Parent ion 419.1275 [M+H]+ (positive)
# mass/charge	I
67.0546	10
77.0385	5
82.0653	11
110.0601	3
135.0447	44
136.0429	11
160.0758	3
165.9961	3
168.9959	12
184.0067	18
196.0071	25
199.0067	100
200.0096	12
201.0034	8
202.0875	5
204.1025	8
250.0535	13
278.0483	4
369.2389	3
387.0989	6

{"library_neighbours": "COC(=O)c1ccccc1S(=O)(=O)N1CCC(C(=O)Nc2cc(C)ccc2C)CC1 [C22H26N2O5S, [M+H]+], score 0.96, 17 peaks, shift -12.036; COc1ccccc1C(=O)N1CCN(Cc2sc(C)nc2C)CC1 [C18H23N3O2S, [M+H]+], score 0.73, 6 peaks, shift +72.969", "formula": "C20H22N2O6S", "precursor_ion": "C20H23N2O6S+", "fragments": "250.0535 C12H12NO3S+; 199.0067 C8H7O4S+; 196.0071 C8H6NO3S+; 184.0067 C7H6NO3S+; 168.9959 C7H5O3S+; 136.0429 C4H10NO2S+; 135.0447 C8H7O2+; 82.0653 C5H8N+", "smiles": "COC(=O)c1ccccc1S(=O)(=O)N1CCC(C(=O)Nc2cccc(O)c2)CC1", "name": "methyl 2-({4-[(3-hydroxyphenyl)carbamoyl]piperidin-1-yl}sulfonyl)benzoate", "instrument": "Bruker timsTOF Pro 2", "collision_energy": "40 eV", "ccs": "194.0"}
